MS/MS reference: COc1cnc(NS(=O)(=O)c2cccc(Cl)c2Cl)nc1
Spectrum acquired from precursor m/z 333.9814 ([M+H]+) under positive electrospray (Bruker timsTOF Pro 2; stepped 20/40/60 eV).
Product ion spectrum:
strong (>30%): 333.982 125.059 110.036
medium (5-30%): 144.961 82.041
weak (<5%): 315.972 268.005 233.036 224.986 124.051 108.985
